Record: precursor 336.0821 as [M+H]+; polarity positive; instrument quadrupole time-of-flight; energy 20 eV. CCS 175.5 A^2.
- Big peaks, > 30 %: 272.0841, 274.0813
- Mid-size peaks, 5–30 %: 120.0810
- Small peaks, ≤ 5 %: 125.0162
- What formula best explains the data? C17H18ClNO2S
- From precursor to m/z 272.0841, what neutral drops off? CH4OS
- RDBE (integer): 9
- SMILES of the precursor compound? Cc1c(CS(C)=O)cccc1NC(=O)Cc1cccc(Cl)c1
